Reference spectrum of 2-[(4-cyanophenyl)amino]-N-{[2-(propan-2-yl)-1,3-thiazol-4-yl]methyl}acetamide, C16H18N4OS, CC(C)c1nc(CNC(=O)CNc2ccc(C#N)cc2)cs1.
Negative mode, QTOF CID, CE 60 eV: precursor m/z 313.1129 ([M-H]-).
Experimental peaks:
68.9802 (3) <C3HS->
69.9887 (8)
86.0072 (31) <C3H4NS->
101.0428 (3)
102.0350 (100) <C7H4N->
115.0284 (6) <C7H3N2->
116.0385 (5) <C7H4N2->
117.0456 (74) <C7H5N2->
126.0370 (4) <C6H8NS->
